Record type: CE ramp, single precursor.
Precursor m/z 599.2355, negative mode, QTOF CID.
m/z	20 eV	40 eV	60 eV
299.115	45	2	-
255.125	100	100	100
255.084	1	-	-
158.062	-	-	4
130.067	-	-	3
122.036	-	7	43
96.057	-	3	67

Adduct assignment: [2M-H]-. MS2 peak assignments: 299.115 C15H15N4O3-; 255.125 C14H15N4O-; 122.036 C5H4N3O-; 96.057 C4H6N3-. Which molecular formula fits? C15H16N4O3. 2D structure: Cc1n[nH]c(CC(=O)N2CCc3ccccc3C2C(=O)O)n1.
